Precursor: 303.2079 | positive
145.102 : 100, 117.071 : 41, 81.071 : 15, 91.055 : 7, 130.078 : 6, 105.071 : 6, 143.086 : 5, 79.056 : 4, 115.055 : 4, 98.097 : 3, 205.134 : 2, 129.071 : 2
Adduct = [M+H]+
Candidate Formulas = C18H26N2O2 (+4.0 ppm), C8H24F2N8O2 (+5.3 ppm), C13H27ClN6 (+6.8 ppm), C15H30N2O2S (-7.2 ppm); 13 CHNOPSFCl formulas within 10 ppm
Formula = C18H26N2O2
Precursor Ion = C18H27N2O2+
Smiles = O=C(NCCC1Cc2ccccc2C1)NC1CCC(O)CC1
Name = 3-[2-(2,3-dihydro-1H-inden-2-yl)ethyl]-1-[(1r,4r)-4-hydroxycyclohexyl]urea
Instrument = Bruker timsTOF Pro 2
Collision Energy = 40 eV
